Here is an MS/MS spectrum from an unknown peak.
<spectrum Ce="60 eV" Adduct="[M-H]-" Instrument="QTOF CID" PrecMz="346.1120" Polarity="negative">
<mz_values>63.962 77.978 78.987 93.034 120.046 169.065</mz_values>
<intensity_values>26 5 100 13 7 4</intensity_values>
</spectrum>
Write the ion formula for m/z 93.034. C6H5O-
Which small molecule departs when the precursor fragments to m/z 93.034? C12H15NO3S
Write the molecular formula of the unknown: C18H21NO4S
Substructures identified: amide, sulfone, benzene ring
Propose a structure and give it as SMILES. CC(C)S(=O)(=O)CC(=O)NCc1ccc(Oc2ccccc2)cc1
